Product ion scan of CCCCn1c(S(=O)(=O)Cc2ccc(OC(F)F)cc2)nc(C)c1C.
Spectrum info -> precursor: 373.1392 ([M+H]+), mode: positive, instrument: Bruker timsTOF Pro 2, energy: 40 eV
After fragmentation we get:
{"mz": [309.179, 253.115, 242.177, 241.171, 233.109, 213.103, 186.115, 185.108, 157.047, 143.028, 109.077, 107.050], "ab": [18, 40, 4, 6, 3, 2, 9, 12, 100, 4, 11, 80], "label": ["", "", "", "", "", "", "", "", "C8H7F2O+", "C5H7N2OS+", "", ""]}
